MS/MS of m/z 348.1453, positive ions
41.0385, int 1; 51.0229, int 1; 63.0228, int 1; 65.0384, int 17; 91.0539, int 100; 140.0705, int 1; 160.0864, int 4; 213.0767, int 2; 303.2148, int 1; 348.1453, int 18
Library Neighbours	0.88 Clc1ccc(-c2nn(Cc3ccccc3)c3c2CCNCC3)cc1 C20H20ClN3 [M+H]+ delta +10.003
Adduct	[M+H]+
Formula	C19H17N5O2
Fragments	91.0539 C7H7+
Smiles	Cc1cccc2c1ncn1c(=O)n(CC(=O)NCc3ccccc3)nc21
Instrument	Orbitrap ID-X, MSn scans merged into one pseudo-MS2
Collision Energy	NCE 20/30/40/60 merged
